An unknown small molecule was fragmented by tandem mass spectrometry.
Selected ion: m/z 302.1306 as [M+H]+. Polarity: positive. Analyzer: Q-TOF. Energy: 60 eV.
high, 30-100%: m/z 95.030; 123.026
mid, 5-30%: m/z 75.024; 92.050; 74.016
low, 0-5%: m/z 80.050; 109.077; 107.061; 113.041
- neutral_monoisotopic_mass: 301.1227
- Assigned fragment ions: 123.026 C7H4FO+; 95.030 C6H4F+
- Note: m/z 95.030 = C6H4F+
- If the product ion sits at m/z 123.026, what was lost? C9H13N3O
- What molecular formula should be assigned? C16H16FN3O2
- What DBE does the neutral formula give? 10
- Please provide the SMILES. c1cc(F)ccc1C(=O)NCCC(=O)NCc1cccnc1
